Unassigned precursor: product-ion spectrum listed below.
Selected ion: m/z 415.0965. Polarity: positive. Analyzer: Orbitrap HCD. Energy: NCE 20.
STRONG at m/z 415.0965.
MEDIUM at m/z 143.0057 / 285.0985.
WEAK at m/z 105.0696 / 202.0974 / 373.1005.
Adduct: [M+H]+
Fragments: 285.0985 C14H13N4O3+, 143.0057 C7H5ClF+
Formula: C20H16ClFN4O3
Rdbe: 14
Smiles: CCOc1ccc(-n2ccn3c(=O)n(Cc4c(F)cccc4Cl)nc3c2=O)cc1
